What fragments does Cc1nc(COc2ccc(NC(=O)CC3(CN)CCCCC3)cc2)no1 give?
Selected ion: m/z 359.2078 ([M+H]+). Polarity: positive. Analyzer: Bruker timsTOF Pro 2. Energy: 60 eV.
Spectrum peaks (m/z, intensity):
154.1235 = 999, 137.0965 = 94, 134.0719 = 95, 119.0861 = 94, 109.1017 = 114, 109.0528 = 240, 108.0447 = 108, 97.0402 = 103, 95.0860 = 541, 94.0655 = 93, 93.0703 = 146, 91.0548 = 211
CCS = 202.0
